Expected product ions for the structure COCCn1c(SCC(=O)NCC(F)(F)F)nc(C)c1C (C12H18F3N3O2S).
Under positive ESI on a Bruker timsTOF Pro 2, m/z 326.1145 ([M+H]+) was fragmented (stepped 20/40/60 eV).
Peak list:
strong (above 30% of base peak): 128.041 326.115 [C12H19F3N3O2S+]. medium (5-30%): 95.061 127.033 153.049 153.103 155.063 [C7H11N2S+] 185.075 227.085 [C10H15N2O2S+]. weak (below 5%): 109.077 113.018 130.037.
